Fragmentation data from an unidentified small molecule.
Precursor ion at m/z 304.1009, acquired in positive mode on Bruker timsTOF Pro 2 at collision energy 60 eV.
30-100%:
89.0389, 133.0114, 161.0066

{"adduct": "[M+H]+", "formula": "C16H17NO3S", "smiles": "CC(CN(C(=O)c1cc2ccccc2s1)C1CC1)C(=O)O"}
